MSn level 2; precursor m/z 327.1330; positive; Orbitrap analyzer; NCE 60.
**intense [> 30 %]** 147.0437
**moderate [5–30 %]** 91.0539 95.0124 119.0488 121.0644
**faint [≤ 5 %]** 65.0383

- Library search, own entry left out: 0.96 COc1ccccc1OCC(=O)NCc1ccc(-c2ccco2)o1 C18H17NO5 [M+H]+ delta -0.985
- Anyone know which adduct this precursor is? [M+H]+
- What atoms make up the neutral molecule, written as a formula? C18H18N2O4
- Which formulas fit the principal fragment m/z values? 147.0437 C9H7O2+; 121.0644 C8H9O+; 91.0539 C7H7+
- Groups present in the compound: methoxy, urea, benzene ring, furan
- Suggested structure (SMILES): COc1ccc(CNC(=O)NCc2ccc(-c3ccco3)o2)cc1
